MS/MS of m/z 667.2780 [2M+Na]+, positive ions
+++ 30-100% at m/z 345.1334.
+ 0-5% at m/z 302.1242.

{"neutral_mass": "322.1441", "formula": "C15H19FN4O3", "fragments": "345.1334 C15H19FN4NaO3+", "instrument": "Bruker timsTOF Pro 2", "collision_energy": "60 eV", "ccs": "238.4"}
